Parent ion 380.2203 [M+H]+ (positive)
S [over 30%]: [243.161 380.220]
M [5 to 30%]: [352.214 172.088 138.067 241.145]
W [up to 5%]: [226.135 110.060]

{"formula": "C20H25N7O", "fragments": "243.161 C14H19N4+, 241.145 C14H17N4+, 226.135 C14H16N3+, 172.088 C10H10N3+, 138.067 C6H8N3O+", "smiles": "c1ccnc(-n2ncc3c2CC(C)(C)CN(C(=O)CCCc2c[nH]nn2)C3)c1", "instrument": "Bruker timsTOF Pro 2", "collision_energy": "20 eV", "ccs": "192.1"}
